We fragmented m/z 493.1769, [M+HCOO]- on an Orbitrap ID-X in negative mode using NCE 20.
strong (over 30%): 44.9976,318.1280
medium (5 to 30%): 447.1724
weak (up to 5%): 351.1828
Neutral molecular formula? C21H28N4O5S. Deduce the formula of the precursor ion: C22H29N4O7S-. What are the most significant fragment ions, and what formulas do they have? 447.1724 C21H27N4O5S-, 351.1828 C20H23N4O2-, 318.1280 C16H20N3O2S-, 44.9976 CHO2-. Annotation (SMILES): O=C(OC)C(C)NC(=O)N1CCCN(C2=NS(=O)(=O)C(c3ccc(C)cc3)=C2C)CC1. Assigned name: METHYL N-({4-[4-METHYL-5-(4-METHYLPHENYL)-1,1-DIOXIDO-3-ISOTHIAZOLYL]-1,4-DIAZEPAN-1-YL}CARBONYL)ALANINATE.
